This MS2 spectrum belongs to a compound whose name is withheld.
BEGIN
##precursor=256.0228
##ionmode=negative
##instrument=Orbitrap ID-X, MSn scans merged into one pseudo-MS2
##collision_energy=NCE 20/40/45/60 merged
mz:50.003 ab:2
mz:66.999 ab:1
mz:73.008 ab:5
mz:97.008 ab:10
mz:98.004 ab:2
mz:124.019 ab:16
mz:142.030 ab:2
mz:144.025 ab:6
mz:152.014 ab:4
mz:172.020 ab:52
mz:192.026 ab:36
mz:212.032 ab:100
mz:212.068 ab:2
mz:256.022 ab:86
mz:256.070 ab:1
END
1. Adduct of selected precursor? [M-H]-
2. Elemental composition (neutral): C11H6F3NO3
3. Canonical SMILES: O=C(O)c1c[nH]c2c(C(F)(F)F)cccc2c1=O
